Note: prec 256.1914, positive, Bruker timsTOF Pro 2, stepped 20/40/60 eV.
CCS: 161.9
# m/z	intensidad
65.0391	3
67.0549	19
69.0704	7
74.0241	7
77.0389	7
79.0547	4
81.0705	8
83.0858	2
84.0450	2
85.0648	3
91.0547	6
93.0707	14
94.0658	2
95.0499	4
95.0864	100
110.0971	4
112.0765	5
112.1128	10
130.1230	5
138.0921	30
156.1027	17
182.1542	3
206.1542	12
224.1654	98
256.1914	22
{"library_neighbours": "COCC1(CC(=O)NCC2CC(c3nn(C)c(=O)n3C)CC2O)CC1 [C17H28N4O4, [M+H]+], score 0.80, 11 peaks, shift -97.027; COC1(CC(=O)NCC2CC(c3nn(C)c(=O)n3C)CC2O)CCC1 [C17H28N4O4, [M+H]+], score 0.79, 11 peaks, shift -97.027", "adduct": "[M+H]+", "formula": "C14H25NO3", "precursor_ion": "C14H26NO3+", "fragments": "224.1654 C13H22NO2+, 206.1542 C13H20NO+, 156.1027 C8H14NO2+, 138.0921 C8H12NO+, 112.1128 C7H14N+, 95.0864 C7H11+, 93.0707 C7H9+, 67.0549 C5H7+", "smiles": "COC1(CC(=O)NCC2(CO)CCCC2)CCC1"}
